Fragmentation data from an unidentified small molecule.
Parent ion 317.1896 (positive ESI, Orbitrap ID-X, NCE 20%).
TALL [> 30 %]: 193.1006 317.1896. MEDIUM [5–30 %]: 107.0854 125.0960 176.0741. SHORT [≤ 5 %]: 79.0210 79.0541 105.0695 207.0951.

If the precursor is [M+H]+, then M = 317.1896 - 1.0073 = 316.1823 Da.
Mass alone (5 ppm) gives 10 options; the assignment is C15H28N2O3S, error +0.8 ppm, RDBE 3.
Top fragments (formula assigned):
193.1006 C7H17N2O2S+, loss of C8H12O
176.0741 C7H14NO2S+, loss of C8H15NO
125.0960 C8H13O+, loss of C7H16N2O2S
107.0854 C8H11+, loss of C7H18N2O3S
79.0541 C6H7+, loss of C9H22N2O3S
Cleaved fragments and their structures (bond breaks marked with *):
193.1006 *NCC1CCN(S(C)(=O)=O)CC1
176.0741 *CC1CCN(S(C)(=O)=O)CC1
125.0960 *C(=O)CCC1CCCC1
Match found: C15H28N2O3S / C1CN(S(C)(=O)=O)CCC1CNC(=O)CCC1CCCC1
